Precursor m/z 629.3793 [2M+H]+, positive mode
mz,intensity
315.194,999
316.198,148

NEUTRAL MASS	314.1855
FORMULA	C16H22N6O
FRAGMENTS	315.194 C16H23N6O+
INSTRUMENT	Bruker timsTOF Pro 2
COLLISION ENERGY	20 eV
CCS	254.8
